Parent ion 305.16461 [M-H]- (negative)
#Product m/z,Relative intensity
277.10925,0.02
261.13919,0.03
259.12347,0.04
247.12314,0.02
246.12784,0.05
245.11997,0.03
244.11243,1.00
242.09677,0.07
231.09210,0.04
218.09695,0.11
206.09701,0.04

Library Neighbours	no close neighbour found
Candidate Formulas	C15H22F4N2 (-0.1 ppm), C13H19FN8 (+0.7 ppm), C12H23F5N2O (-3.8 ppm), C20H22N2O (-4.3 ppm); 8 CHNOPSFCl formulas within 5 ppm
Formula	C20H22N2O
Fragments	261.13919 C18H17N2-, 259.12347 C18H15N2-, 246.12784 C18H16N-, 244.11243 C18H14N-, 242.09677 C18H12N-, 231.09210 C16H11N2-, 218.09695 C16H12N-, 206.09701 C15H12N-
Class	Indoles and derivatives / Carbazoles
Smiles	OCCNC1CCCc2c1[nH]c1ccc(-c3ccccc3)cc21
Name	CASIN
Instrument	Orbitrap ID-X
Collision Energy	60% (normalized)
